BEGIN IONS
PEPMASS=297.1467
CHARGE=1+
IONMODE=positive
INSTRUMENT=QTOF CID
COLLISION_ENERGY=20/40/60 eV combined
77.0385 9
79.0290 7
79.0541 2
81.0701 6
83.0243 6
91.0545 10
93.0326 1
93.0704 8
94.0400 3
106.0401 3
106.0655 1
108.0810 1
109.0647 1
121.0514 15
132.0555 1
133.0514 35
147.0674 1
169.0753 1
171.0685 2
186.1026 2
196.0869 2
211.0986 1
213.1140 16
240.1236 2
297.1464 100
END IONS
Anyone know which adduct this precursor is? [M+H]+
Neutral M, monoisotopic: 296.1386
What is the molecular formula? C15H16N6O
Annotated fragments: 213.1140 C12H13N4+, 133.0514 C6H5N4+, 121.0514 C5H5N4+, 93.0704 C7H9+, 91.0545 C7H7+
Name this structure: 4-[(3aR,6aR)-3a-(3-methyl-1,2,4-oxadiazol-5-yl)-octahydrocyclopenta[c]pyrrol-2-yl]pyrimidine-5-carbonitrile
Which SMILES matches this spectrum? Cc1noc(C23CCCC2CN(c2ncncc2C#N)C3)n1
